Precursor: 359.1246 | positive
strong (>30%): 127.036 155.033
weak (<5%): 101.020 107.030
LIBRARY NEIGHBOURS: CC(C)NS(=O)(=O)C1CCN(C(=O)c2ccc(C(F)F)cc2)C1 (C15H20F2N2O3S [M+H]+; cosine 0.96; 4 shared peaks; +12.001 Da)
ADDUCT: [M+H]+
NEUTRAL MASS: 358.1163
FORMULA: C16H20F2N2O3S
SMILES: O=C(c1ccc(C(F)F)cc1)N1CC(S(=O)(=O)NC2CCCC2)C1
INSTRUMENT: Bruker timsTOF Pro 2
COLLISION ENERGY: 60 eV
